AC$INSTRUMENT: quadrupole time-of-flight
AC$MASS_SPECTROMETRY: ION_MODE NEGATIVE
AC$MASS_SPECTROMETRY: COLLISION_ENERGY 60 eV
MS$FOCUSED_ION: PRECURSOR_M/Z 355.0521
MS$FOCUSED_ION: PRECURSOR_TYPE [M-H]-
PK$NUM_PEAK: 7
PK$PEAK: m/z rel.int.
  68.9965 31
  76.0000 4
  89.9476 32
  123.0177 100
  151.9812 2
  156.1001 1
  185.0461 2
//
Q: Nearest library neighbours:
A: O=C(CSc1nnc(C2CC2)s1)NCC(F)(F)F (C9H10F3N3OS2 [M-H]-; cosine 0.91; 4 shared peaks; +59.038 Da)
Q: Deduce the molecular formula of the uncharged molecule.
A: C11H15F3N4O2S2
Q: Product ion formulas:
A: 76.0000 C2F2N-; 68.9965 CF3-
Q: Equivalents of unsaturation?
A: 5
Q: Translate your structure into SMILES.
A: C1CN(c2nnc(SC(C)C(=O)NCC(F)(F)F)s2)CCO1
